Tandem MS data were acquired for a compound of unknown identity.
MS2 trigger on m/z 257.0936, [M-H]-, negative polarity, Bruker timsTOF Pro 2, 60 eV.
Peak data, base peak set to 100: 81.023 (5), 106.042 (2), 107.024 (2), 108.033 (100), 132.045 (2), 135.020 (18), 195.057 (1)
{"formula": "C14H14N2O3", "smiles": "c1c(OC)ccc(C(=O)Nc2cnccc2O)c1C"}
